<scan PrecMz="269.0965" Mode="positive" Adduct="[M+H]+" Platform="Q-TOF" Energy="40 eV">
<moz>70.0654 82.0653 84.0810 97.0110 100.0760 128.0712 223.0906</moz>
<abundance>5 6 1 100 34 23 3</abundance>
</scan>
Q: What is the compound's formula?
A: C12H16N2O3S
Q: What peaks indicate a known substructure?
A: 70.0654 = pyrrolinium (proline/pyrrolidine immonium)
Q: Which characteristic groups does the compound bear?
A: carboxylic acid; amide; tertiary amine; pyrrolidine; thiophene
Q: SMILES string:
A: C1CC(C(=O)O)N(CC(=O)NCc2cccs2)C1
